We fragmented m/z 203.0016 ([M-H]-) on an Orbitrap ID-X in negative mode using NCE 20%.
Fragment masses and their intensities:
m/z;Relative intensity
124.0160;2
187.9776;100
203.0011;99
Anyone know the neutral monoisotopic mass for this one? 204.0092. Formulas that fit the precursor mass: C9H5N2O2P (+0.1 ppm), C10H5ClN2O (-0.8 ppm), C7H8O5S (-1.8 ppm), C5H2F2N4O3 (-3.0 ppm), C8H9FOS2 (+4.9 ppm); 6 CHNOPSFCl formulas within 5 ppm. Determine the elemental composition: C7H8O5S. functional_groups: phenol; methoxy; sulfonic acid; benzene ring. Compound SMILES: COc1cc(S(=O)(=O)O)ccc1O. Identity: 4-hydroxy-3-methoxybenzenesulfonic acid.
